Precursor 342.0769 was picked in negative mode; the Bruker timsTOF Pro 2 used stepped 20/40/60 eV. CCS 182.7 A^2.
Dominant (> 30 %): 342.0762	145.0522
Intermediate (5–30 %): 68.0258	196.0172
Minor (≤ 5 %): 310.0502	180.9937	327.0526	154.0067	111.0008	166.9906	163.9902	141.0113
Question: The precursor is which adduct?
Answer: [M-H]-
Question: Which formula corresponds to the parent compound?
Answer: C16H14ClN5O2
Question: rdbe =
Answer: 12
Question: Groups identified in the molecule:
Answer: amide, methoxy, benzene ring, pyridine, aryl chloride
Question: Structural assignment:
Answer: O=C(NCc1cc(Cl)ccc1OC)c1ccnc(-n2cncn2)c1
